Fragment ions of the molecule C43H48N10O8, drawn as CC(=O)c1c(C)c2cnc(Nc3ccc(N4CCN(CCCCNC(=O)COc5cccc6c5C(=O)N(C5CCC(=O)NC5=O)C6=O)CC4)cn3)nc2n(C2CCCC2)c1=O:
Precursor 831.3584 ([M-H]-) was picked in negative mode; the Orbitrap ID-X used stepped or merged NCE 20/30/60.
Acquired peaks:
147.0084 <0.07>, 162.0195 <0.18>, 174.0201 <0.03>, 176.0351 <0.38>, 188.0349 <0.19>, 202.0144 <0.11>, 202.0508 <0.07>, 230.0453 <0.24>, 273.0508 <1.00>, 730.3456 <0.08>, 788.3496 <0.07>, 831.3587 <0.12>
